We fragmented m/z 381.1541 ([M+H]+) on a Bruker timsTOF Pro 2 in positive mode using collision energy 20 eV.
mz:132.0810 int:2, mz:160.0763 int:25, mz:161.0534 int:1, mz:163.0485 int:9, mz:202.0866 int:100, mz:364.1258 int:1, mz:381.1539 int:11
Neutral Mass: 380.1460
Candidate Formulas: C13H17FN10O3 (-0.2 ppm), C18H19F3N4O2 (+2.1 ppm), C18H28ClF2O2P (-4.0 ppm), C15H26ClFN4O2S (+5.1 ppm), C21H26F2S2 (+6.4 ppm); 113 CHNOPSFCl formulas within 10 ppm
Formula: C18H19F3N4O2
Fragments: 202.0866 C12H12NO2+, 163.0485 C6H6F3N2+, 160.0763 C10H10NO+
Smiles: Cn1cc(CNC(=O)CCN2C(=O)CCc3ccccc32)c(C(F)(F)F)n1
